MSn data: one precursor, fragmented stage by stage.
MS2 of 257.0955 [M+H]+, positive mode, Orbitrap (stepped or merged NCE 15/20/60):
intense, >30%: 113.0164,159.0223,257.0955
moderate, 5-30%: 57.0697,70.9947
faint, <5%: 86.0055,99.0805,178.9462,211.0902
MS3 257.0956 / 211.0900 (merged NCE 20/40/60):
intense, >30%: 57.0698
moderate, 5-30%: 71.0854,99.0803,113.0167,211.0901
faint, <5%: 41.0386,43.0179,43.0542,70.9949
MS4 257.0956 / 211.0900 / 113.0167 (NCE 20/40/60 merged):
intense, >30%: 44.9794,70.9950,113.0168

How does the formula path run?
C11H17N2O3S+, minus CH2O2 gives C10H15N2OS+, minus C6H10O gives C4H5N2S+
1. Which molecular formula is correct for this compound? C11H16N2O3S
2. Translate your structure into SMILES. CC(C)(C)CC(=O)Nc1nc(CC(=O)O)cs1
